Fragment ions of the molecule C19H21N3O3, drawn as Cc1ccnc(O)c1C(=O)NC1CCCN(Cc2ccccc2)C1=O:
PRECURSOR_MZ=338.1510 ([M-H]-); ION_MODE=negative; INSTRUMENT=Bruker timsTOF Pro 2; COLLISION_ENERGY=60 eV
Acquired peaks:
m/z (Th)	abundance	Ion
93.021	75	C5H3NO-
105.045	27	C6H5N2-
107.037	52	C6H5NO-
108.045	999	C6H6NO-
133.041	222	C7H5N2O-
134.025	44	C7H4NO2-
CCS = 193.5
